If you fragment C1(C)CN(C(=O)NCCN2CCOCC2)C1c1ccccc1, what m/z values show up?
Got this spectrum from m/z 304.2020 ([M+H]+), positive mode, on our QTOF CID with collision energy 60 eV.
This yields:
mz[91.0547]=100 (C7H7+); mz[114.0921]=99 (C6H12NO+); mz[99.0560]=60 (C4H7N2O+); mz[70.0655]=38 (C4H8N+); mz[157.0978]=30 (C7H13N2O2+); mz[84.0810]=22 (C5H10N+); mz[113.0718]=14 (C5H9N2O+); mz[70.0289]=8 (C3H4NO+); mz[131.0862]=8 (C10H11+); mz[112.0767]=7 (C6H10NO+); mz[86.0968]=6 (C5H12N+); mz[116.0628]=6 (C9H8+); mz[71.0607]=6 (C3H7N2+); mz[100.0768]=5 (C5H10NO+); mz[129.0703]=4 (C10H9+); mz[115.0873]=4 (C5H11N2O+)
